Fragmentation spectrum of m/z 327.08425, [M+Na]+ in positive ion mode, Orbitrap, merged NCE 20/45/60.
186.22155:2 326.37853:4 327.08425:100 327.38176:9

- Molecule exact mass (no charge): 304.0947
- Molecular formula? C16H16O6
- Superclass/class: Furanocoumarins
- NPClassifier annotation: Shikimates and Phenylpropanoids > Coumarins > Furocoumarins
- Structure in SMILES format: CC(C)(O)C(O)COc1c2occc2cc2ccc(=O)oc12
- Compound: Heraclenol
- Source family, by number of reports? Rutaceae
